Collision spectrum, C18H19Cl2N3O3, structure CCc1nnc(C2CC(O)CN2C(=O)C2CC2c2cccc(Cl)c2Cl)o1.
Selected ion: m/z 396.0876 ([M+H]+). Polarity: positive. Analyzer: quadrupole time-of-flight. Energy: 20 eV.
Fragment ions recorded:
mz,intensity,formula
68.0505,2,C4H6N+
86.0609,13,C4H8NO+
178.0192,13,
184.1090,17,C8H14N3O2+
212.9875,64,C10H7Cl2O+
298.0402,29,C14H14Cl2NO2+
311.0356,10,
396.0888,100,C18H20Cl2N3O3+
Ion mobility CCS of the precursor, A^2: 190.0
